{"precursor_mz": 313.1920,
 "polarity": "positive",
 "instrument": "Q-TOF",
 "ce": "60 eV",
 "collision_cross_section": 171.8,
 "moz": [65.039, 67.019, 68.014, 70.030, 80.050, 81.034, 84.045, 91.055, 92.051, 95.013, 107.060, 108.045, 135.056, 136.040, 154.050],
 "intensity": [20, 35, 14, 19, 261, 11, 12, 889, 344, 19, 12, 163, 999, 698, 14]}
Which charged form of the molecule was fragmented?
[M+H]+
Q: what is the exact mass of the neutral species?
312.1838
Candidate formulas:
C12H24N8S (+0.8 ppm), C19H24N2O2 (+3.0 ppm), C12H29FN4S2 (+9.5 ppm); 26 CHNOPSFCl formulas within 10 ppm
Candidate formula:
C19H24N2O2
Peak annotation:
136.040 C7H6NO2+; 135.056 C7H7N2O+; 108.045 C6H6NO+; 92.051 C6H6N+; 91.055 C7H7+; 80.050 C5H6N+
What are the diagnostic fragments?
91.055 = benzyl/tropylium
Annotation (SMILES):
CCC(Cc1ccccc1)N(CC)C(=O)c1c[nH]c(C)cc1=O
